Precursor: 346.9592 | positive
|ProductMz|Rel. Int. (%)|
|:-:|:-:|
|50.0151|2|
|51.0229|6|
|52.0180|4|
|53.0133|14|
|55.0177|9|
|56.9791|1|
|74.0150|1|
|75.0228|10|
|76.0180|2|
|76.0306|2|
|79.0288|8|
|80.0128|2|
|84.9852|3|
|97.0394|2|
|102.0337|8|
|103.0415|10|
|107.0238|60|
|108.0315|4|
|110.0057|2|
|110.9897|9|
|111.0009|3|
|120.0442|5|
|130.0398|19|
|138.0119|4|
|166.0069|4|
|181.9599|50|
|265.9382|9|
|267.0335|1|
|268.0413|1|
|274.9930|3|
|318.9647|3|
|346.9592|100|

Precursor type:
[M+H]+
Neutral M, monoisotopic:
345.9524
Best-fit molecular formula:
C13H7BrN4OS
Number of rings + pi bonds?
12
Which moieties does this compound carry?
benzene ring, furan, aryl bromide
Structure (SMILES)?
Brc1ccccc1-c1nnc2sc(-c3ccco3)nn12
Instrument:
Orbitrap ID-X, MSn scans merged into one pseudo-MS2
Energy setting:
merged NCE 20/40/45/60
